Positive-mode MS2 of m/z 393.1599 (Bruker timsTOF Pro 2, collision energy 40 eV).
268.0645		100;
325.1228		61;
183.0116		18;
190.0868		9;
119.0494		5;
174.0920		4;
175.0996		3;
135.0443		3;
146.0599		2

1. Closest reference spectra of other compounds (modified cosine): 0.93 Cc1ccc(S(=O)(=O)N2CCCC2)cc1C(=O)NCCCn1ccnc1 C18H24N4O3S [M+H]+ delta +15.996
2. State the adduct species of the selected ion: [M+H]+
3. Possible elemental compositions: C19H25F4O2P (-0.5 ppm), C18H24N4O4S (+2.0 ppm), C13H29ClN2O9 (-9.0 ppm); 132 CHNOPSFCl formulas within 10 ppm
4. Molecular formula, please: C18H24N4O4S
5. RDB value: 9
6. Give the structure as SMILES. Cc1ccc(S(=O)(=O)N2CCOCC2)cc1C(=O)NCCCn1ccnc1
